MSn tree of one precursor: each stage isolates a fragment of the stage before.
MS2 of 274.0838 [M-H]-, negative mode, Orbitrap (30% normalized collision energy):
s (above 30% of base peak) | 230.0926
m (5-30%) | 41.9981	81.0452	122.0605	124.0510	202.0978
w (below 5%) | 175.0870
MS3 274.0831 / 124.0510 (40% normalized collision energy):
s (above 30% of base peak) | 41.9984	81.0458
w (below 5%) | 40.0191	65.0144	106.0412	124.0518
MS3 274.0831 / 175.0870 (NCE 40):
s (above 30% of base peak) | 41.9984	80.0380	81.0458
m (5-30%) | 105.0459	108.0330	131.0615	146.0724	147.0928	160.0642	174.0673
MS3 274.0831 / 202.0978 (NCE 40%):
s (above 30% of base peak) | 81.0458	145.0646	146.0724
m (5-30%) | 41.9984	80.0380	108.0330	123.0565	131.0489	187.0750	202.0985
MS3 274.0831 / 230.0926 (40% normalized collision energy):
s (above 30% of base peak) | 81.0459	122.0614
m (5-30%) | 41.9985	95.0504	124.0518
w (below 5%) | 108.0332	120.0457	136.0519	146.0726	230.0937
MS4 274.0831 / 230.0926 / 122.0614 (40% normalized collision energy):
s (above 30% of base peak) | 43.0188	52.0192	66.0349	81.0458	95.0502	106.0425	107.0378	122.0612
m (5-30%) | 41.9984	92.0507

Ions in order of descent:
C13H12N3O4-, minus C8H6O3 gives C5H6N3O-
C13H12N3O4-, minus C2O3 gives C11H12N3O-
C13H12N3O4-, minus CO2 gives C12H12N3O2-, minus C5H4N2O gives C7H8NO-
FORMULA: C13H13N3O4
SMILES: c1cc2c(o1)CCN(C(=O)c1cnc(C)[nH]1)C2C(=O)O
